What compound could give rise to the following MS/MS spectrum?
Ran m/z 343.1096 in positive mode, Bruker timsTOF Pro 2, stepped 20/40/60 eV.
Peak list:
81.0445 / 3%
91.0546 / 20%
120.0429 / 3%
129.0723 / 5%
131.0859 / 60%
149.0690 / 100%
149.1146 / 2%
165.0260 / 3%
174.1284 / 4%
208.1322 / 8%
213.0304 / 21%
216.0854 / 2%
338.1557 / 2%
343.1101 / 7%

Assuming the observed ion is [M+Na]+, M is 343.1096 - 22.9892 = 320.1204 Da.
10 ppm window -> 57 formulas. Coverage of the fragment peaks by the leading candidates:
C13H21FN2O4S -0.7 ppm, 98%
C16H20N2O3S +2.9 ppm, 98%
C13H19ClF2N4O -3.6 ppm, 98%
C11H21ClN6OS +5.5 ppm, 98%
Result: C16H20N2O3S (+2.9 ppm, RDBE 8). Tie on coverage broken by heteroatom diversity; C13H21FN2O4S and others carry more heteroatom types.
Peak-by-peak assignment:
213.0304 C6H10N2NaO3S+, loss of C10H10
149.0690 C6H10N2NaO+, loss of C10H10O2S
131.0859 C10H11+, loss of C6H9N2NaO3S
91.0546 C7H7+, loss of C9H13N2NaO3S; benzyl/tropylium
81.0445 C4H5N2+, loss of C12H15NaO3S
Structure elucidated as CCCc1nc(CS(=O)(=O)C2CCCc3ccccc32)no1; its formula is C16H20N2O3S.
